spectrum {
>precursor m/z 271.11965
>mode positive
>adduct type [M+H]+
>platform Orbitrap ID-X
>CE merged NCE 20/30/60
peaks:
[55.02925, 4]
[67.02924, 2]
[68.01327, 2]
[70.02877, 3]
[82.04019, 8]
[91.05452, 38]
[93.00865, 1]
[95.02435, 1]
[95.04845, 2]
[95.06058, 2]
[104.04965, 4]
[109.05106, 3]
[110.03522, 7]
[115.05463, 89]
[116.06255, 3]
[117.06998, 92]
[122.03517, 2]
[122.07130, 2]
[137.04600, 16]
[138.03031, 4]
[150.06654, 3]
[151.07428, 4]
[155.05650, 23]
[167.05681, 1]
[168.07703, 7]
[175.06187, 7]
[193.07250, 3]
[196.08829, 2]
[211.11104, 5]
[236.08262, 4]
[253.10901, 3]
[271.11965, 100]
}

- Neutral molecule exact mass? 270.1117
- Formulas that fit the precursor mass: C9H17F3N4S (-0.8 ppm), C14H14N4O2 (+2.6 ppm), C13H19ClN2O2 (-4.2 ppm); 12 CHNOPSFCl formulas within 5 ppm
- Elemental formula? C14H14N4O2
- Elemental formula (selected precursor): C14H15N4O2+
- Peak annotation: 155.05650 C5H7N4O2+, 137.04600 C5H5N4O+, 117.06998 C9H9+, 115.05463 C9H7+, 91.05452 C7H7+
- What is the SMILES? O=C(NO)c1cnc(NC2(c3ccccc3)CC2)nc1
